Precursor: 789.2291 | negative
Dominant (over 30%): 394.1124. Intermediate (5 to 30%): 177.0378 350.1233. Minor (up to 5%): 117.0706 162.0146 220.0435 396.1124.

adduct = [2M-H]-
formula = C22H21NO4S
fragments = 394.1124 C22H20NO4S-; 177.0378 C10H9OS-
smiles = c1(C(=O)N2CC(C(=O)O)C(c3ccccc3)C2)sc2ccc(OC)cc2c1C
instrument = Bruker timsTOF Pro 2
collision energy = 20/40/60 eV combined
ccs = 271.0
